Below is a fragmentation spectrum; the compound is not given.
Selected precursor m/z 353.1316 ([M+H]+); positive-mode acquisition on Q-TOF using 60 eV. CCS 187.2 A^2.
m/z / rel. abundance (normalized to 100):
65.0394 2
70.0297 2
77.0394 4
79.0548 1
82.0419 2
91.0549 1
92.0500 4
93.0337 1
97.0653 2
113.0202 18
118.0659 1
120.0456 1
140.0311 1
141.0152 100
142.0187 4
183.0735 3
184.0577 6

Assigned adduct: [M+H]+. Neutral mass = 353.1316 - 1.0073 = 352.1243 Da.
Elemental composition C17H18F2N2O4 (+2.4 ppm, RDBE 9), picked from 89 formulas within 10 ppm.
Fragment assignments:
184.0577 C9H8F2NO+, loss of C8H11NO3
183.0735 C9H9F2N2+, loss of C8H10O4
141.0152 C7H3F2O+, loss of C10H16N2O3
113.0202 C6H3F2+, loss of C11H16N2O4
92.0500 C6H6N+, loss of C11H13F2NO4
Suggested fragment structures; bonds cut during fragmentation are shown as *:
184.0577 *CCNC(=O)c1c(F)cccc1F
141.0152 *C(=O)c1c(F)cccc1F
113.0202 *c1c(F)cccc1F
Structure: COC(=O)C12CC(C(=O)NCCNC(=O)c3c(F)cccc3F)(C1)C2 (C17H18F2N2O4).
